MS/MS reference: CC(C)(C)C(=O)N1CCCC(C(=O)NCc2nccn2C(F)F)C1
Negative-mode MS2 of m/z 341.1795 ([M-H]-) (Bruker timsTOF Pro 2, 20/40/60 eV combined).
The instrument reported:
98.0619:16 100.0775:9 106.0414:19 110.0613:7 168.1399:19 181.1336:2 211.1454:82 291.1830:73 301.1669:16 341.1794:100
CCS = 181.0
